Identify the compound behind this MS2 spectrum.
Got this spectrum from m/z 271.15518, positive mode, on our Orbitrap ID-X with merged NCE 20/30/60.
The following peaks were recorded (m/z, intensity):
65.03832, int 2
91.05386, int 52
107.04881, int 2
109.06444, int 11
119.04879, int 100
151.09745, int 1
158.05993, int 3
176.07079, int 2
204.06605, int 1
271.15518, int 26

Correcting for [M+H]+, the parent compound comes out at 271.15518 - 1.0073 = 270.1479 Da.
A 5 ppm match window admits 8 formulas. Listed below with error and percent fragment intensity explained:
C15H18N4O -0.6 ppm, 98%
C14H22O5 +4.4 ppm, 39%
C12H19FN4O2 -4.8 ppm, 97%
Parsimony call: C15H18N4O (-0.6 ppm, RDBE 9) beats C12H19FN4O2, which covers the fragments equally but needs more heteroatom kinds.
Fragment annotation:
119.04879 C8H7O+, loss of C7H12N4
91.05386 C7H7+, loss of C8H12N4O
Annotation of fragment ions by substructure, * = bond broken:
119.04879 *C(=O)c1ccccc1C
91.05386 *c1ccccc1C
Final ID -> C(=O)(c1ccccc1C)N1CCC(c2n[nH]c(C)n2)C1 | C15H18N4O
